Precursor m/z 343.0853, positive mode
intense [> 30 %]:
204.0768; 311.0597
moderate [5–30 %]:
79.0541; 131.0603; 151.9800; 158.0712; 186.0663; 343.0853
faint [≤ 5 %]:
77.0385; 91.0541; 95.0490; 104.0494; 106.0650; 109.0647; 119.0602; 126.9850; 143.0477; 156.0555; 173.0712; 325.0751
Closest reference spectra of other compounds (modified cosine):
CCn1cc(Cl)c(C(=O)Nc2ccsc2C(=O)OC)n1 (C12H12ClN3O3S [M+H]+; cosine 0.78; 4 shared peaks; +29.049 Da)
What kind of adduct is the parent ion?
[M+H]+
What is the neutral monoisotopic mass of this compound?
342.0787
Molecular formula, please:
C16H14N4O3S
Which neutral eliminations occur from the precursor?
CH4O (methanol) to 311.0597
Substructure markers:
77.0385 = phenyl
Translate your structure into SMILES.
COC(=O)c1sccc1NC(=O)c1ncn(-c2ccc(C)cc2)n1
Which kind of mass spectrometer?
Orbitrap ID-X, MSn scans merged into one pseudo-MS2
Which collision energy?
merged NCE 15/20/40/60
